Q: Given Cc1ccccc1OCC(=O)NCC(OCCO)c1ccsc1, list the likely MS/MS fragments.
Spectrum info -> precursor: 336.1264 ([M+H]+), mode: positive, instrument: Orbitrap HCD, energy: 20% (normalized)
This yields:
          m/z    Intensität
     274.0897         100.0
     256.0790           9.8
     239.0526          11.3
     217.0683          12.6
     167.0399           3.8
     166.0321           4.9
     148.0755           2.9
     138.0370          30.1
     126.0370          11.8
     121.0646          12.2
     111.0261           3.4
      97.0105           2.8
